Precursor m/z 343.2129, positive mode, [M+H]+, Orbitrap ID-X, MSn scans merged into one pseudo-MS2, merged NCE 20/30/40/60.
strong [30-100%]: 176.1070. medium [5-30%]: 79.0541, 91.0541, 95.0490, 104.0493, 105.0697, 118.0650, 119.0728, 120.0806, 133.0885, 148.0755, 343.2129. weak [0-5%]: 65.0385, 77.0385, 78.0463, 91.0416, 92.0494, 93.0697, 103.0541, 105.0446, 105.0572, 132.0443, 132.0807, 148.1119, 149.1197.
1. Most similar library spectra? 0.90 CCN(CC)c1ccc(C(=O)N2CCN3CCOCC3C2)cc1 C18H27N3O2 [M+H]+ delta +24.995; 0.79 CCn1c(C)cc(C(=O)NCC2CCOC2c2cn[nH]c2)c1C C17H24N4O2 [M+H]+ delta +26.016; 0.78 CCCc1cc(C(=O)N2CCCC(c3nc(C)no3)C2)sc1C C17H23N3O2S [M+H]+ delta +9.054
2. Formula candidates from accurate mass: C19H26N4O2 (+0.1 ppm), C15H31FO7 (+0.7 ppm), C16H27FN4O3 (-3.2 ppm); 18 CHNOPSFCl formulas within 5 ppm
3. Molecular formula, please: C19H26N4O2
4. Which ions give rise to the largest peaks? 176.1070 C11H14NO+; 148.0755 C9H10NO+; 133.0885 C9H11N+; 120.0806 C8H10N+; 119.0728 C8H9N+; 118.0650 C8H8N+; 105.0697 C8H9+; 79.0541 C6H7+
5. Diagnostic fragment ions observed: 77.0385 = phenyl
6. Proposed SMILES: CCN(CC)c1ccc(C(=O)N2CCC(c3cc(N)on3)CC2)cc1
7. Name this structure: 3-{1-[4-(DIETHYLAMINO)BENZOYL]PIPERIDIN-4-YL}-1,2-OXAZOL-5-AMINE
